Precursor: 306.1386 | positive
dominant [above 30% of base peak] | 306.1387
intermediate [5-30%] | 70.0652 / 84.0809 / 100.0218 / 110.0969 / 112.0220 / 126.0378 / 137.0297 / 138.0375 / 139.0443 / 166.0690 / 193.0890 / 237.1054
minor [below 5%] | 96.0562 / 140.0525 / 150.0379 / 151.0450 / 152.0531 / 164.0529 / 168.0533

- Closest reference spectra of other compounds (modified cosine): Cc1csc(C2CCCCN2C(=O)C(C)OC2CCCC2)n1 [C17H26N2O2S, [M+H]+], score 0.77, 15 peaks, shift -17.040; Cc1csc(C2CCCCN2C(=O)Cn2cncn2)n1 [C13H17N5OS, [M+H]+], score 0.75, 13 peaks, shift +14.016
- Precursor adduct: [M+H]+
- Formula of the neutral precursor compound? C14H19N5OS
- Predicted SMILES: Cc1csc(C2CCCCN2C(=O)C(C)n2cncn2)n1
- Instrument: Bruker timsTOF Pro 2
- CE: stepped 20/40/60 eV
- Collision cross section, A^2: 164.9
